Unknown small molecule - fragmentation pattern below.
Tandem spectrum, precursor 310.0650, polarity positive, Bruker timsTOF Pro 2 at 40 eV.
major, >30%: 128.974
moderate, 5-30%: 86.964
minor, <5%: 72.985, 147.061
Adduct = [M+H]+
Formula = C15H13ClFNO3
Groups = amide, alcohol, benzene ring, pyrrolidine, furan, aryl fluoride, aryl chloride
Smiles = O=C(c1ccoc1Cl)N1CC(O)CC1c1ccc(F)cc1
Name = 1-(2-chlorofuran-3-carbonyl)-5-(4-fluorophenyl)pyrrolidin-3-ol
